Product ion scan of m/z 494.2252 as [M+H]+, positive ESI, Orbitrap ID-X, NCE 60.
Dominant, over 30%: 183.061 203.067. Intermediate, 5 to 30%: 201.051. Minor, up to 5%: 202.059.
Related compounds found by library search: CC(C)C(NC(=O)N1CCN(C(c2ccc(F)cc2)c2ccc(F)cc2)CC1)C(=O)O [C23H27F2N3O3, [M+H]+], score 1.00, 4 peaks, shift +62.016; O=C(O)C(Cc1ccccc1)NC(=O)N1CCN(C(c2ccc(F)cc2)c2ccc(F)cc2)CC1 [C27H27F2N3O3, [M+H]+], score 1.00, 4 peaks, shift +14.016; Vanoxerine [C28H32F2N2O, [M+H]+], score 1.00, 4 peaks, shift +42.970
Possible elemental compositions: C28H29F2N3O3 (+0.5 ppm), C32H32NO2P (+1.7 ppm), C22H40ClN3O3S2 (-4.1 ppm); 120 CHNOPSFCl formulas within 5 ppm
What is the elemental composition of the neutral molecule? C28H29F2N3O3
For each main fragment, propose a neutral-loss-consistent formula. 203.067 C13H9F2+, 201.051 C13H7F2+, 183.061 C13H8F+
Identify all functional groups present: ester; methoxy; tertiary amine; urea; benzene ring; piperazine; aryl fluoride
Structure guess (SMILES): N1(C(=O)NC(Cc2ccccc2)C(=O)OC)CCN(C(c2ccc(F)cc2)c2ccc(F)cc2)CC1
